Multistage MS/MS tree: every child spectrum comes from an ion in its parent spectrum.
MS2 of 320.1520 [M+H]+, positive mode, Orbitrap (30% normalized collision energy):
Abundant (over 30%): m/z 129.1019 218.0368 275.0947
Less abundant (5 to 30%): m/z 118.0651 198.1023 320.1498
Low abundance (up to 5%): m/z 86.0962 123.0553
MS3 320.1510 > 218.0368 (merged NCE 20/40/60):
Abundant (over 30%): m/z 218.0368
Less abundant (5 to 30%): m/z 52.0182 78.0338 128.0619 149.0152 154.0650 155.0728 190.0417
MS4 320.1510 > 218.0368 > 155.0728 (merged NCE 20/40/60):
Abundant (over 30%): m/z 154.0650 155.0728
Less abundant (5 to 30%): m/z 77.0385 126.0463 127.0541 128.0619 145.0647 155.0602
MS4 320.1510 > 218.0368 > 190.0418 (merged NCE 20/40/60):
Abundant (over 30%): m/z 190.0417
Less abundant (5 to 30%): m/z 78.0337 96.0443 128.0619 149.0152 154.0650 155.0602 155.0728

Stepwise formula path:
C17H23ClN3O+ -(C5H14N2)-> C12H9ClNO+ -(CClO)-> C11H9N+
C17H23ClN3O+ -(C5H14N2)-> C12H9ClNO+ -(CO)-> C11H9ClN+
Question: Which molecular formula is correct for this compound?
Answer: C17H22ClN3O
Question: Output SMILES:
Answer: CN(C)CCCNC(=O)c1cc(-c2ccc(Cl)cc2)cn1C
